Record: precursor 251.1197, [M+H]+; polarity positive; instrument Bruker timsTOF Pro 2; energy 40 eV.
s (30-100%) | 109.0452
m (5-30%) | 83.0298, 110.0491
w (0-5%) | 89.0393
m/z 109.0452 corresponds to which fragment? C7H6F+. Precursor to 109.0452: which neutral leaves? C6H10N2O2. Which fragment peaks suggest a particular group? 109.0452 = fluorobenzyl. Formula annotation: C13H15FN2O2. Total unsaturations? 7. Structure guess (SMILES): N(CC)(Cc1ccc(F)cc1)C1CC(=O)NC1=O.
